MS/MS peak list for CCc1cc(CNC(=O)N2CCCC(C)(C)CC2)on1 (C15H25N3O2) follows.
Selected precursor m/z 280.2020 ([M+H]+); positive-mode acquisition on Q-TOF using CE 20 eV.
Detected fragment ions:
m/z | 125.035 | 128.144 | 153.066 | 154.123 | 171.150 | 211.146 | 225.160 | 280.202
Abund | 0.03 | 0.15 | 0.11 | 1.00 | 0.05 | 0.03 | 0.03 | 0.91
